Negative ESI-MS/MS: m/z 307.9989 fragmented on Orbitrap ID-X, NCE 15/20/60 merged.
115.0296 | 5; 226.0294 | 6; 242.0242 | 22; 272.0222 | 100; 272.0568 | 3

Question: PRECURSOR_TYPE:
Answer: [M+Cl]-
Question: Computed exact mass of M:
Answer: 273.0305
Question: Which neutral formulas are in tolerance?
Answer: C10H12Cl2F3N (-1.4 ppm), C7H8F4N3O2P (+1.7 ppm), C13H8ClN3O2 (-3.7 ppm), C7H13Cl2N3O4 (+4.3 ppm), C6H7F4N5OS (-4.6 ppm); 20 CHNOPSFCl formulas within 5 ppm
Question: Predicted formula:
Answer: C13H8ClN3O2
Question: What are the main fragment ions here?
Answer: 272.0222 C13H7ClN3O2-, 242.0242 C13H7ClN2O-, 226.0294 C13H7ClN2-, 115.0296 C7H3N2-
Question: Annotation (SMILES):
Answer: O=[N+]([O-])c1ccc2nc(-c3ccc(Cl)cc3)[nH]c2c1
